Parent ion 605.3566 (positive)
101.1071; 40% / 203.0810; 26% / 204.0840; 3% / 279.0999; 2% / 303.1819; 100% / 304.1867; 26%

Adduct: [2M+H]+. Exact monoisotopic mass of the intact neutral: 302.1743. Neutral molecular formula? C16H22N4O2. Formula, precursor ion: C32H45N8O4+. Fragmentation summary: 303.1819 C16H23N4O2+, 203.0810 C11H11N2O2+, 101.1071 C5H13N2+. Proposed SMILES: CC1CNCCN1C(=O)CCCc1ccc2[nH]c(=O)[nH]c2c1. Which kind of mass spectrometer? Bruker timsTOF Pro 2. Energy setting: 40 eV. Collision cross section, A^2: 238.8.
